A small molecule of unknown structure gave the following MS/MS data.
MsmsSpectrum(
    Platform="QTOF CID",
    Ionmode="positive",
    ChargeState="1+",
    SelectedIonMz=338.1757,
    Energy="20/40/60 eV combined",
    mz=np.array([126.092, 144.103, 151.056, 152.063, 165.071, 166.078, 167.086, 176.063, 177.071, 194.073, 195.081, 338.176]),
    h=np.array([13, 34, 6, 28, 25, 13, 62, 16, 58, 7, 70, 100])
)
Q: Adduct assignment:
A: [M+H]+
Q: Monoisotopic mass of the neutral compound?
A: 337.1678
Q: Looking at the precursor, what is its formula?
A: C21H24NO3+
Q: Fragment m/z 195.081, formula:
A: C14H11O+
Q: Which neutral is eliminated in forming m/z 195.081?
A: C7H13NO2
Q: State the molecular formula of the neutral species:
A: C21H23NO3
Q: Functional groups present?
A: carboxylic acid, amide, benzene ring, pyrrolidine
Q: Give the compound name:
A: rac-2-[(3R,4R)-4-methyl-1-[2-(naphthalen-2-yl)cyclopropanecarbonyl]pyrrolidin-3-yl]acetic acid
Q: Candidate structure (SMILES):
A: CC1CN(C(=O)C2CC2c2ccc3ccccc3c2)CC1CC(=O)O
